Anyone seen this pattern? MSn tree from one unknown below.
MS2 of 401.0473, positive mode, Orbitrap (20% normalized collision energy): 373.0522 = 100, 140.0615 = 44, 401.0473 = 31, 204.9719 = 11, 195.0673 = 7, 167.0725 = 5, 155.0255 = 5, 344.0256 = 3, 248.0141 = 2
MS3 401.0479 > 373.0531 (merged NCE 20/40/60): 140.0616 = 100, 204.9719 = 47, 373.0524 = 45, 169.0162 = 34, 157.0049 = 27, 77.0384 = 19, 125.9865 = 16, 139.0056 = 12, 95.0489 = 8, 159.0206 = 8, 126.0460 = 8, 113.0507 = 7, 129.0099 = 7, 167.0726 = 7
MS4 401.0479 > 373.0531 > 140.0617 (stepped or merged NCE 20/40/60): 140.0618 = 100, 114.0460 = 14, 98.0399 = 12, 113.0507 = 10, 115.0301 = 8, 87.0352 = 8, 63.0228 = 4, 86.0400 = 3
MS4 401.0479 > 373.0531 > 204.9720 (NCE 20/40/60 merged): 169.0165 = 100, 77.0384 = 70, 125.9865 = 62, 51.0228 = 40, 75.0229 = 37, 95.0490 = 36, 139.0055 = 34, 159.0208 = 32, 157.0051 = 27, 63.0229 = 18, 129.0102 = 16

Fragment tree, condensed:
C15H15ClFN4O4S+ -(CO)-> C14H15ClFN4O3S+ -(C8H8ClNO3S)-> C6H7FN3+
C15H15ClFN4O4S+ -(CO)-> C14H15ClFN4O3S+ -(C7H9FN4)-> C7H6ClO3S+
{"adduct": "[M+H]+", "formula": "C15H14ClFN4O4S", "smiles": "COc1ccc(S(=O)(=O)N2CCN(c3ncc(F)cn3)C(=O)C2)cc1Cl"}
